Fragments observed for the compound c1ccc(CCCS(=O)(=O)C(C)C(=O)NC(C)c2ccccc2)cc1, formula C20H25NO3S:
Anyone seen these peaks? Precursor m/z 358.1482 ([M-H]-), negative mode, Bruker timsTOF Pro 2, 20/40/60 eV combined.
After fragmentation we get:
358.149; 9 C20H24NO3S- | 211.080; 8 C11H15O2S- | 176.108; 3 C11H14NO-
107.018; 100 C3H7O2S- | 93.002; 29 C2H5O2S- | 78.987; 71 CH3O2S-
63.963; 17 O2S-
CCS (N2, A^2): 187.5
